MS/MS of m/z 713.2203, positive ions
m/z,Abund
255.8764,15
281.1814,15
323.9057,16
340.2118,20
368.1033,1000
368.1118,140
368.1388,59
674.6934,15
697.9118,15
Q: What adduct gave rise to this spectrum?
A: [2M+Na]+
Q: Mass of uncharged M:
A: 345.1147
Q: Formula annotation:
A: C17H19N3O3S
Q: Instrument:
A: Bruker timsTOF Pro 2
Q: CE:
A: 40 eV
Q: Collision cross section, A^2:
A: 262.7
